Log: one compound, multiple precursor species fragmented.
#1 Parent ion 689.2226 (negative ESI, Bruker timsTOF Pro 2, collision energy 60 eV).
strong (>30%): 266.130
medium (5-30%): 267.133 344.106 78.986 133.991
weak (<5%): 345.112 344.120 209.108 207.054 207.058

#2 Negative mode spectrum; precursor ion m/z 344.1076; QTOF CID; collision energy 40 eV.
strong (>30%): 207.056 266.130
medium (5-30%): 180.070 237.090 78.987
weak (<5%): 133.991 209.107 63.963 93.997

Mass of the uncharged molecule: 345.1149 from 689.2226 as [2M-H]-; 345.1149 from 344.1076 as [M-H]-.
Which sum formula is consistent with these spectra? C17H19N3O3S
Annotated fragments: from the [M-H]- precursor, 266.130 C16H16N3O-; 209.107 C14H13N2-; 207.056 C13H7N2O-; 133.991 C3H4NO3S-; 78.987 CH3O2S-
Which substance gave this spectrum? N-(9-ethyl-9H-carbazol-3-yl)-2-methanesulfonamidoacetamide
SMILES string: CCn1c2ccccc2c2cc(NC(=O)CNS(C)(=O)=O)ccc21
